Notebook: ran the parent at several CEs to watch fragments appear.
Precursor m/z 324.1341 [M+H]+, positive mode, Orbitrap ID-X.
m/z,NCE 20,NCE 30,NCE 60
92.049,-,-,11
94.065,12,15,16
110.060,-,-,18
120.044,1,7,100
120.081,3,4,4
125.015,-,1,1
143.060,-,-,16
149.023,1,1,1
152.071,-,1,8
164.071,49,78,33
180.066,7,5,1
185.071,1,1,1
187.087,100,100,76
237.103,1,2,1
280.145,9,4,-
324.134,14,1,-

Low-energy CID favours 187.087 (C11H11N2O+), whereas high-energy CID favours 120.044 (C7H6NO+).
For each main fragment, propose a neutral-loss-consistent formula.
187.087 C11H11N2O+, 164.071 C9H10NO2+, 143.060 C9H7N2+, 120.044 C7H6NO+, 110.060 C6H8NO+, 94.065 C6H8N+, 92.049 C6H6N+
Based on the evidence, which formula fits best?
C18H17N3O3
Structure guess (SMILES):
Cc1ccc(C(=O)OCCn2c(C)nc3ccccc3c2=O)cn1
State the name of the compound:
2-(2-methyl-4-oxo-3(4H)-quinazolinyl)ethyl 6-methylnicotinate
